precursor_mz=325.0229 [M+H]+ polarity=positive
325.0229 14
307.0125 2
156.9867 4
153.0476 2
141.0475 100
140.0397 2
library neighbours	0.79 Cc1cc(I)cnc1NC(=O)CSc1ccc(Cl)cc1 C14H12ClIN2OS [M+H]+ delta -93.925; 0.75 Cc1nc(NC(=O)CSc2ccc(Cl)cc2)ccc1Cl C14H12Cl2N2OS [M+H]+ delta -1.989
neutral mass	324.0158
formula	C14H13ClN2OS2
precursor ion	C14H14ClN2OS2+
groups	amide; thioether; benzene ring; thiazole; aryl chloride
smiles	O=C(CSc1ccc(Cl)cc1)Nc1nc2c(s1)CCC2
instrument	Orbitrap ID-X
collision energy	NCE 30
